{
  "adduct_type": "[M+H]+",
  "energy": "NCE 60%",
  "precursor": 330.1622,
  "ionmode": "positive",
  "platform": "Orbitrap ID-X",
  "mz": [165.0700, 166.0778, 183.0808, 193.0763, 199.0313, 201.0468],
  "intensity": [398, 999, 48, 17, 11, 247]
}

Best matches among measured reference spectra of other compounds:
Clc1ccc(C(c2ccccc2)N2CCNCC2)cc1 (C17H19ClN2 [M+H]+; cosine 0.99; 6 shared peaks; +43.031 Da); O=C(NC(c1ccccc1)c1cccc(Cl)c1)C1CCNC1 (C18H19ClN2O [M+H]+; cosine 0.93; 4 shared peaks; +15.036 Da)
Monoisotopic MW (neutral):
329.1546
Formula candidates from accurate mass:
C20H24ClNO (+0.9 ppm), C16H25FNO3P (-2.1 ppm), C8H18F3N9O2 (+4.2 ppm); 22 CHNOPSFCl formulas within 5 ppm
Formula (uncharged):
C20H24ClNO
Annotated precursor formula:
C20H25ClNO+
Peak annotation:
201.0468 C13H10Cl+, 183.0808 C13H11O+, 166.0778 C13H10+, 165.0700 C13H9+
Anyone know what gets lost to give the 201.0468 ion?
C7H15NO
Count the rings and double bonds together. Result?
9
Compound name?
cloperastine
Structure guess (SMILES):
Clc1ccc(C(OCCN2CCCCC2)c2ccccc2)cc1
